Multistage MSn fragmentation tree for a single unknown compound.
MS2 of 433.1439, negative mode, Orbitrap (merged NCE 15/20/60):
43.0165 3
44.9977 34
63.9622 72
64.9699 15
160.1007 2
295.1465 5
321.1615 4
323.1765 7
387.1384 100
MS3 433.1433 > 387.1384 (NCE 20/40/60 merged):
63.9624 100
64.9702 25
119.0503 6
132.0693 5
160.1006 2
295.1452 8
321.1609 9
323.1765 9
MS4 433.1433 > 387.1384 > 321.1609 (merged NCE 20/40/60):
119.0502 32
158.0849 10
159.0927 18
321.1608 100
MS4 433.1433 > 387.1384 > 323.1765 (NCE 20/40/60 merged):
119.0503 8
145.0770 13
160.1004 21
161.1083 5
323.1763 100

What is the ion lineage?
C21H25N2O6S- -(CH2O2)-> C20H23N2O4S- -(H2O2S)-> C20H21N2O2-
C21H25N2O6S- -(CH2O2)-> C20H23N2O4S- -(O2S)-> C20H23N2O2-
Ion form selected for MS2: [M+HCOO]-
Composition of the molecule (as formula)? C20H24N2O4S
Structure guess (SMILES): COc1ccc(CCC(=O)Nc2ccc(N3CCCCS3(=O)=O)cc2)cc1
